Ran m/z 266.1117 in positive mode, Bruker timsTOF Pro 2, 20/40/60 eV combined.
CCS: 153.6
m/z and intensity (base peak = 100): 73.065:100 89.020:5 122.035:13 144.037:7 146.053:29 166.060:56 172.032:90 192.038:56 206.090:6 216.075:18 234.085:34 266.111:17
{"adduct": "[M+H]+", "neutral_mass": "265.1038", "formula": "C10H14F3N3O2", "rdbe": "4", "smiles": "CCC(OC)C(=O)Nc1[nH]nc(C(F)(F)F)c1C"}
